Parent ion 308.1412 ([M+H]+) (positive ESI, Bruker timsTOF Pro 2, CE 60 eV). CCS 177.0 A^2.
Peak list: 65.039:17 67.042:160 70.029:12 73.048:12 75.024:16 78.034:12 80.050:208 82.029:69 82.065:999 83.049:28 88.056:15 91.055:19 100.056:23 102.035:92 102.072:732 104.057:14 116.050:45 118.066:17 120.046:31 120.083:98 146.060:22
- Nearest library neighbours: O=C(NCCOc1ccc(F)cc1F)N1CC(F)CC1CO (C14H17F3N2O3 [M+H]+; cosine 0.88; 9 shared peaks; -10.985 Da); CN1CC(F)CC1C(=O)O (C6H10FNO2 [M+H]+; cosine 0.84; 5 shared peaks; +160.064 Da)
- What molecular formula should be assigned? C15H18FN3O3
- Annotate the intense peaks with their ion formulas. 102.072 C5H9FN+; 82.065 C5H8N+; 80.050 C5H6N+
- Elucidated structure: c1cc(OCCNC(=O)N2CC(F)CC2CO)ccc1C#N
- Which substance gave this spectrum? N-[2-(4-cyanophenoxy)ethyl]-4-fluoro-2-(hydroxymethyl)pyrrolidine-1-carboxamide
